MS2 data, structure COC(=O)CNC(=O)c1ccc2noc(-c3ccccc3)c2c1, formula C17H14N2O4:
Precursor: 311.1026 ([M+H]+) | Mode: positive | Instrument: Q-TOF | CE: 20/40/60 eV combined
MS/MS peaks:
115.0549:2  139.0548:44  140.0517:18  166.0657:47(C12H8N+)  194.0607:43(C13H8NO+)  221.0472:2(C14H7NO2+)  222.0553:100(C14H8NO2+)
Collision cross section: 175.3
